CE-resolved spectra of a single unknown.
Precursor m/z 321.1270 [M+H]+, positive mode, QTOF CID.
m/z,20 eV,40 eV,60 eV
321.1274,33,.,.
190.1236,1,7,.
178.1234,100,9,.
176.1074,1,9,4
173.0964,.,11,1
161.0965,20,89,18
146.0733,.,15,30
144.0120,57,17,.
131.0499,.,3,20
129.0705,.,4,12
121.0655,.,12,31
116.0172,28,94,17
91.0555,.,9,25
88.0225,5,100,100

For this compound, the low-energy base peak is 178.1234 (C11H16NO+) and the high-energy base peak is 88.0225 (C3H6NS+).
Annotate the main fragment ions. 178.1234 C11H16NO+; 173.0964 C12H13O+; 161.0965 C11H13O+; 146.0733 C10H10O+; 144.0120 C5H6NO2S+; 131.0499 C9H7O+; 129.0705 C10H9+; 121.0655 C8H9O+. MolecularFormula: C16H20N2O3S. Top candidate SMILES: COc1cccc(C2CCCN2C(=O)CN2CSCC2=O)c1.
